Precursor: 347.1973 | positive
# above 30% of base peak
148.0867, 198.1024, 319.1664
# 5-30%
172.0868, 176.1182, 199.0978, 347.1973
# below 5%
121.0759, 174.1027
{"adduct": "[M+H]+", "formula": "C20H22N6", "precursor_ion": "C20H23N6+", "fragments": "319.1664 C18H19N6+, 199.0978 C11H11N4+, 198.1024 C12H12N3+, 176.1182 C10H14N3+, 172.0868 C10H10N3+, 148.0867 C8H10N3+", "smiles": "c1ccc2nc(N3CCN(c4cc(C5CCC5)ncn4)CC3)cnc2c1", "instrument": "Orbitrap ID-X", "collision_energy": "45% (normalized)"}
